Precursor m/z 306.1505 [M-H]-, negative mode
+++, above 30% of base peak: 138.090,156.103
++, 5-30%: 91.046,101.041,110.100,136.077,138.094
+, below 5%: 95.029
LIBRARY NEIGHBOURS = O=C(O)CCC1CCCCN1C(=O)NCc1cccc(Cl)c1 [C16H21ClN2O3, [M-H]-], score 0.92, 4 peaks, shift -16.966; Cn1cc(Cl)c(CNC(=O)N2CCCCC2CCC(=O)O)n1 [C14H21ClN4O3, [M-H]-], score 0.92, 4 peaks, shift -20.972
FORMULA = C17H22FNO3
FRAGMENTS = 156.103 C8H14NO2-, 136.077 C8H10NO-, 95.029 C6H4F-
SMILES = CC(C(=O)N1CCCCC1CCC(=O)O)c1cccc(F)c1
INSTRUMENT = Bruker timsTOF Pro 2
COLLISION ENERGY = 60 eV
CCS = 174.1
